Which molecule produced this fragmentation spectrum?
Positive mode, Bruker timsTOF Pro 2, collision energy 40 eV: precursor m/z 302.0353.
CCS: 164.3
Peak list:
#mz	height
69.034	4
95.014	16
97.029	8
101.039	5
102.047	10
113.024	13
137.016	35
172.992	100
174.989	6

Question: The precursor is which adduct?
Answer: [M+H]+
Question: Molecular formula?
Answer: C13H13Cl2NO3
Question: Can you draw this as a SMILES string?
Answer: O=C(O)C1(C(=O)NCCc2ccc(Cl)cc2Cl)CC1
